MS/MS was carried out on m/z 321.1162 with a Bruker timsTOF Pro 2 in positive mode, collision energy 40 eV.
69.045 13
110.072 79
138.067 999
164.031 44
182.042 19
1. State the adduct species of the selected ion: [M+H]+
2. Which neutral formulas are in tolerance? C15H14F2N4O2 (+1.4 ppm), C17H20O4S (+2.2 ppm), C19H22Cl2 (-2.9 ppm); 63 CHNOPSFCl formulas within 10 ppm
3. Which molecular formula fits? C15H14F2N4O2
4. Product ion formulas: 164.031 C9H4F2N+, 110.072 C5H8N3+
5. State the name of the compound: 2-(4,6-difluoro-2,3-dihydro-1H-indol-1-yl)-N-(1,5-dimethyl-1H-pyrazol-3-yl)-2-oxoacetamide
6. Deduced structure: n1(C)nc(NC(=O)C(=O)N2CCc3c(F)cc(F)cc32)cc1C
